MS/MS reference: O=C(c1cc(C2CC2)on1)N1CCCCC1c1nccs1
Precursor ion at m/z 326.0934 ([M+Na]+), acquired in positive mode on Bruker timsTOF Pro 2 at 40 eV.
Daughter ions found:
strong, 30-100%: 152.054 [C8H10NS+]; 195.058 [C9H11N2OS+] | medium, 5-30%: 98.007 [C4H4NS+]; 99.016; 119.071 [C6H10NNa+]; 124.021 [C6H6NS+]; 124.024; 125.032; 150.037 [C8H8NS+]; 150.041; 152.051; 158.060; 178.033 [C9H8NOS+]; 179.035; 197.055; 287.049
CCS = 178.2
